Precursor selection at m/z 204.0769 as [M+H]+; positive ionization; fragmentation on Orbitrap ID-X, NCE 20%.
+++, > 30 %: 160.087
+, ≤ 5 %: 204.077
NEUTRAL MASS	203.0695
FORMULA	C10H9N3O2
FRAGMENTS	160.087 C9H10N3+
SMILES	Cc1nccn1-c1ccnc(C(=O)O)c1
NAME	4-(2-methyl-1H-imidazol-1-yl)pyridine-2-carboxylic acid
